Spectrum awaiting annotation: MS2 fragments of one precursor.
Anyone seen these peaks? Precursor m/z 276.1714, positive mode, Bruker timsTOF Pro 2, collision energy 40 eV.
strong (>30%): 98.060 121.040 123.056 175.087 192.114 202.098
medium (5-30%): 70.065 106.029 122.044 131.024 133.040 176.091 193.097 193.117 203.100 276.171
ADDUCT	[M+H]+
NEUTRAL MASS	275.1634
PRECURSOR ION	C15H22N3O2+
FRAGMENTS	202.098 C11H12N3O+; 192.114 C10H14N3O+; 175.087 C10H11N2O+; 133.040 C7H5N2O+; 123.056 C6H7N2O+; 121.040 C6H5N2O+; 98.060 C5H8NO+; 70.065 C4H8N+
DIAGNOSTIC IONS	70.065 = pyrrolinium (proline/pyrrolidine immonium)
FORMULA	C15H21N3O2
RDBE	7
GROUPS	amide, pyridine, pyrrolidine
SMILES	CC(C)(C)C(=O)Nc1ccc(C(=O)N2CCCC2)cn1
